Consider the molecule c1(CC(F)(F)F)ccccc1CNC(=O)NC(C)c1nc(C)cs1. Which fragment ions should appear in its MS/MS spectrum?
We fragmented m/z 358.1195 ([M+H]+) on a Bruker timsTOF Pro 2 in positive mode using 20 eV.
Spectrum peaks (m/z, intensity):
# Intense (>30%)
126.0377 [C6H8NS+]; 143.0641 [C6H11N2S+]; 169.0436 [C7H9N2OS+]
# Moderate (5-30%)
358.1196 [C16H19F3N3OS+]; 190.0843 [C9H11F3N+]
# Faint (<5%)
128.0336; 173.0576 [C9H8F3+]; 145.0601
Collision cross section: 175.1
